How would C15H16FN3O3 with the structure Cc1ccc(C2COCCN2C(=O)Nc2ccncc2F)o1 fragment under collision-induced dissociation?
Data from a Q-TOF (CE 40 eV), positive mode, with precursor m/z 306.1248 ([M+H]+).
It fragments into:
**SHORT, below 5%** 79.055, 83.049 [C5H7O+], 96.025 [C5H3FN+]
**MEDIUM, 5-30%** 70.029 [C3H4NO+], 72.045 [C3H6NO+], 86.061 [C4H8NO+], 97.066 [C6H9O+], 123.044 [C7H7O2+], 125.060 [C7H9O2+], 194.082 [C10H12NO3+]
**TALL, above 30% of base peak** 95.050 [C6H7O+], 113.051 [C5H6FN2+], 139.031 [C6H4FN2O+]
CCS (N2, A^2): 170.7
